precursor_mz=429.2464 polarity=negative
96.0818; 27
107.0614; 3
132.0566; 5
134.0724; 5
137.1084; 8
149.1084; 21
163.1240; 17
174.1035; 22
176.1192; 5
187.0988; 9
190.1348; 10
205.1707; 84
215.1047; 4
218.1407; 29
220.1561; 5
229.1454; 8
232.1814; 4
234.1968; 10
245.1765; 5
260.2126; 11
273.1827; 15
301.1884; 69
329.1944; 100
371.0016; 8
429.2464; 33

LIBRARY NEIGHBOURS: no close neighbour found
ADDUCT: [M-H]-
NEUTRAL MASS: 430.2553
FORMULA: C19H30N10O2
GROUPS: carboxylic acid; tertiary amine
SMILES: c1(CN(Cc2cn(C(C)(C)C)nn2)Cc2cn(C(C)(C)C)nn2)cn(CC(=O)O)nn1
NAME: BTTAA
INSTRUMENT: Orbitrap ID-X
COLLISION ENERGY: NCE 30%
